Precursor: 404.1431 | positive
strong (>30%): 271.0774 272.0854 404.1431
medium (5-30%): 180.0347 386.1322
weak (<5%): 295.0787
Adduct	[M+H]+
Formula	C23H21N3O2S
Groups	amide; methoxy; benzene ring; pyridine; thiazole
Smiles	COc1ccc2nc(N(Cc3ccncc3)C(=O)CCc3ccccc3)sc2c1
Instrument	Orbitrap ID-X
Collision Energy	30% (normalized)
